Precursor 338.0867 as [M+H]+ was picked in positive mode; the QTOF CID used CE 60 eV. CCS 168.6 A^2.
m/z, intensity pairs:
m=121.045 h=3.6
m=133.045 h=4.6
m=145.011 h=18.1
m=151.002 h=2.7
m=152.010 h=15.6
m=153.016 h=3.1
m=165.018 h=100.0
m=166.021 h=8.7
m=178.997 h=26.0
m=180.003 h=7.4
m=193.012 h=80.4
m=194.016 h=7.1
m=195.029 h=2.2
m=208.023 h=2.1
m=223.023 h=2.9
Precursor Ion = C16H17FNO4S+
Fragments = 193.012 C10H6FOS+; 178.997 C9H4FOS+; 165.018 C9H6FS+
Formula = C16H16FNO4S
Groups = ester; amide; methoxy; benzene ring; thiophene; aryl fluoride
Name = methyl 4-fluoro-3-{[(oxolan-2-yl)formamido]methyl}-1-benzothiophene-2-carboxylate
Smiles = C(=O)(NCc1c(C(=O)OC)sc2cccc(F)c12)C1CCCO1
